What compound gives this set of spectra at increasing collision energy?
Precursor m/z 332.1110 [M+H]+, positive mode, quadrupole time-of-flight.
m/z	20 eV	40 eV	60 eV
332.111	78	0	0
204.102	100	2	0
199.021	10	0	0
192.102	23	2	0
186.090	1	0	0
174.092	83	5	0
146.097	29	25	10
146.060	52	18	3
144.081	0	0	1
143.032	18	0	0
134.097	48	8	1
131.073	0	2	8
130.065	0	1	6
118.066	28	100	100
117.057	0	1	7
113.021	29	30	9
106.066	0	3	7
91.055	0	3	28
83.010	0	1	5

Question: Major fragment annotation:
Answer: 204.102 C12H14NO2+; 192.102 C11H14NO2+; 146.097 C10H12N+; 146.060 C9H8NO+; 143.032 C4H6F3O2+; 134.097 C9H12N+; 113.021 C3H4F3O+; 91.055 C7H7+
Question: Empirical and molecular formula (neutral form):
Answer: C15H16F3NO4
Question: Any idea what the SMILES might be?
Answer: O=C(COCC(F)(F)F)OCC(=O)N1CCCc2ccccc21
Question: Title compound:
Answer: 2-oxo-2-(1,2,3,4-tetrahydroquinolin-1-yl)ethyl 2-(2,2,2-trifluoroethoxy)acetate
